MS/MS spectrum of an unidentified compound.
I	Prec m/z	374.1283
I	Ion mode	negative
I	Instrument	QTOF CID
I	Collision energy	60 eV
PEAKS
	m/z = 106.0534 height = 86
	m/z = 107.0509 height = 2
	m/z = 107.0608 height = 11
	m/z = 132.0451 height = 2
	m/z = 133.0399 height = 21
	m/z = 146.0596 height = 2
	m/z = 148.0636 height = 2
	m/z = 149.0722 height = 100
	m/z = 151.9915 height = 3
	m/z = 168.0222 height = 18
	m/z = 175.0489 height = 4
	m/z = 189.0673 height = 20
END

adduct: [M-H]-
fragments: 189.0673 C10H9N2O2-; 168.0222 C8H7ClNO-; 149.0722 C8H9N2O-; 133.0399 C7H5N2O-; 106.0534 C6H6N2-
formula: C19H22ClN3O3
groups: amide, methoxy, tertiary amine, benzene ring, aryl chloride
smiles: c1cc(NC(=O)CN(C)Cc2ccc(OC)c(Cl)c2)ccc1NC(C)=O
